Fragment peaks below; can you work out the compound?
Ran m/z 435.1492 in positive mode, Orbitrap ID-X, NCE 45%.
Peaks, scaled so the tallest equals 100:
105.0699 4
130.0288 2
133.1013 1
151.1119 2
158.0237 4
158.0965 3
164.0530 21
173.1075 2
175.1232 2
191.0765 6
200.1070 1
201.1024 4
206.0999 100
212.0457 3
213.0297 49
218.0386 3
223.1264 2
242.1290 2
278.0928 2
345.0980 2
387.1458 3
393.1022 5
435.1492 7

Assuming [M+H]+, subtracting the adduct gives 435.1492 - 1.0073 = 434.1419 Da for the neutral.
With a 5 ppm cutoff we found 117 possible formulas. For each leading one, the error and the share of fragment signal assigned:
C16H28ClN6O2PS -0.3 ppm, 97%
C15H24ClFN8O2S +0.9 ppm, 98%
C20H23FN4O4S -1.1 ppm, 97%
C23H22N4O3S +1.5 ppm, 100%
Fragment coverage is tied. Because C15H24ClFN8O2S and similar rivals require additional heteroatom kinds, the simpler C23H22N4O3S is chosen (+1.5 ppm; RDBE 15).
Consistent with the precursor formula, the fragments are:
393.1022 C20H17N4O3S+, loss of propene (C3H6)
387.1458 C22H19N4O3+, loss of methanethiol (CH4S)
105.0699 C8H9+, loss of C15H14N4O3S
Substructures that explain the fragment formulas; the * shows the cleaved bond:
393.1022 *c1cc(C)cc(Oc2cc(-n3[nH]c(=O)c4ccccc4c3=O)nc(SC)n2)c1
387.1458 *c1nc(Oc2cc(C)cc(C(C)C)c2)cc(-n2[nH]c(=O)c3ccccc3c2=O)n1
Output: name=4-hydroxy-2-[6-(3-isopropyl-5-methylphenoxy)-2-(methylsulfanyl)-4-pyrimidinyl]-1(2H)-phthalazinone; formula=C23H22N4O3S; smiles=c1cccc2c(=O)[nH]n(-c3cc(Oc4cc(C)cc(C(C)C)c4)nc(SC)n3)c(=O)c12
